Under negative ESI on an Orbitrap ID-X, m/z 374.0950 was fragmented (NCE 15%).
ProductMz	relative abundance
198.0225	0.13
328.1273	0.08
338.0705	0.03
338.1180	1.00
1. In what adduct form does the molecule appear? [M+Cl]-
2. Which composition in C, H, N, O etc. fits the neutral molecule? C15H21N3O4S
3. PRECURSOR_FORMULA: C15H21ClN3O4S-
4. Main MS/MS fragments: 338.1180 C15H20N3O4S-; 198.0225 C8H8NO3S-
5. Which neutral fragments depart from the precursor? ClH (hydrogen chloride) to 338.1180
6. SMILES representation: CC(=O)Nc1ccc(S(=O)(=O)NNC(=O)C2CCCCC2)cc1
